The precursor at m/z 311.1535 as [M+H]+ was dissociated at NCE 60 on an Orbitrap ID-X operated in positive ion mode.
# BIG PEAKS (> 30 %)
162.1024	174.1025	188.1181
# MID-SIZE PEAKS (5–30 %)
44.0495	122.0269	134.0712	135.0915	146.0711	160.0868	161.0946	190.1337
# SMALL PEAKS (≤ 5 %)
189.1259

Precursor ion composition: C14H23N4O2S+. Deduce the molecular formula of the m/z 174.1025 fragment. C10H12N3+. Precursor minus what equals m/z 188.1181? C3H9NO2S. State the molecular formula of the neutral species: C14H22N4O2S. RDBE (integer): 6. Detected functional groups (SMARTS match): aniline nitrogen; sulfonamide; pyrimidine. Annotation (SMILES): CN(CC1CN(c2ncnc3c2CCCC3)C1)S(C)(=O)=O.
